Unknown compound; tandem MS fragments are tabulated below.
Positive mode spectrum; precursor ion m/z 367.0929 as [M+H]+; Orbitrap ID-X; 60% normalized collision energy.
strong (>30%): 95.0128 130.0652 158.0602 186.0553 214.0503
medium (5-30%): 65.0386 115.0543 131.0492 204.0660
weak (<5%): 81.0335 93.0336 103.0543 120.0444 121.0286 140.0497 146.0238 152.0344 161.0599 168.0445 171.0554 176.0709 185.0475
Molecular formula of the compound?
C19H14N2O6
Identify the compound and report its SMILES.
O=C(Nc1ccc(O)c(C(=O)O)c1)c1cccc(NC(=O)c2ccco2)c1
